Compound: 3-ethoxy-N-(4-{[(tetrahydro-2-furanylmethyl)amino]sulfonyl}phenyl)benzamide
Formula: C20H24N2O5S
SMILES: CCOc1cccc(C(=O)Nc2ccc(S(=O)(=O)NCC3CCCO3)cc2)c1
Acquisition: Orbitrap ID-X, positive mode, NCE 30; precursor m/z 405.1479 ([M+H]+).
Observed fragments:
56.0494 11 C3H6N+
67.0540 9 C5H7+
84.0806 100 C5H10N+
85.0646 3 C5H9O+
100.0754 3 C5H10NO+
123.0238 7
149.0595 78 C9H9O2+
165.0547 3
240.1019 34 C15H14NO2+
242.1176 15 C15H16NO2+
304.0638 27 C15H14NO4S+
322.0744 4
